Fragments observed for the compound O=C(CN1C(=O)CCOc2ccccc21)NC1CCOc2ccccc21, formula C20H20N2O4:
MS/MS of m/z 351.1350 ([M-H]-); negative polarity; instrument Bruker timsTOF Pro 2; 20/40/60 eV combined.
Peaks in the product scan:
m/z	rel_int	ion
93.035	11.4	C6H5O-
120.045	25.3	C7H6NO-
147.032	10.9	C8H5NO2-
158.060	10.0	C10H8NO-
176.071	29.0	C10H10NO2-
231.114	12.5	C13H15N2O2-
268.099	100.0	C16H14NO3-
351.135	55.7	C20H19N2O4-
